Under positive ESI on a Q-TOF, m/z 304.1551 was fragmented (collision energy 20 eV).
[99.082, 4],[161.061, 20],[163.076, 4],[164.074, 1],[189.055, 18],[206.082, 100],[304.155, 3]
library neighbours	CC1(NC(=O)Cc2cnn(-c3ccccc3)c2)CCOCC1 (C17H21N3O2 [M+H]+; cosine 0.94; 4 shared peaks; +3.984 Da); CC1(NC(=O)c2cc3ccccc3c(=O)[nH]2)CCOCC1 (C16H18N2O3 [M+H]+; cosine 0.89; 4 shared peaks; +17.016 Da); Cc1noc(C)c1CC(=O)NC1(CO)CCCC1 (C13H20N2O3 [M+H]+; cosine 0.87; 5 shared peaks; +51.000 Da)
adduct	[M+H]+
formula	C17H21NO4
smiles	COc1ccc2c(CC(=O)NC3(C)CCOCC3)coc2c1
